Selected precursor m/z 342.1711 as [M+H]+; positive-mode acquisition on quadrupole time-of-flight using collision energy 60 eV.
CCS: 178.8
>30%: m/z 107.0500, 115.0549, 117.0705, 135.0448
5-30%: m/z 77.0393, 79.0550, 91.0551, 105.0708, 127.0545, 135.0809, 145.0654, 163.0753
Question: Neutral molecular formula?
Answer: C20H23NO4
Question: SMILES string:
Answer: OCC1(NCc2cccc3c2OCCCO3)CCOc2ccccc21
